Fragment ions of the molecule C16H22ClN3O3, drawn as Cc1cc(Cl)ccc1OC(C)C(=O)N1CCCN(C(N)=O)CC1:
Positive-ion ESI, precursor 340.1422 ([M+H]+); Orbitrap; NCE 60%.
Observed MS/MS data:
55.0176: 46 | 56.0492: 30 | 57.0570: 19 | 58.0649: 42 | 68.0492: 25 | 70.0648: 28 | 82.0648: 39 | 83.0726: 50 | 84.0804: 53 | 99.0914: 28 | 101.1070: 37 | 105.0696: 36 | 112.0754: 49 | 125.0150: 89 | 127.0863: 100 | 134.0724: 20 | 141.0100: 37 | 141.0464: 30 | 169.0051: 24 | 169.0415: 57.
